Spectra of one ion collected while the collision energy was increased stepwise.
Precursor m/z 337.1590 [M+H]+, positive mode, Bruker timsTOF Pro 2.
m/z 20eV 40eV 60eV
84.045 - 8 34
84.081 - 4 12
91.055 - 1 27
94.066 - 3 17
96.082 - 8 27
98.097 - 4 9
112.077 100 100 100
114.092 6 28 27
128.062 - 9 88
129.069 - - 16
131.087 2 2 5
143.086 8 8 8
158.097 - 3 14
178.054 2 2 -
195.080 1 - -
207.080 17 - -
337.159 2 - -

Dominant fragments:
158.097 C11H12N+, 128.062 C10H8+, 114.092 C6H12NO+, 112.077 C6H10NO+, 96.082 C6H10N+, 94.066 C6H8N+, 84.081 C5H10N+, 84.045 C4H6NO+
Assigned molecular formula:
C17H24N2O3S
Structural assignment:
CC1CN(S(=O)(=O)N2CC=C(c3ccccc3)CC2)CC(C)O1
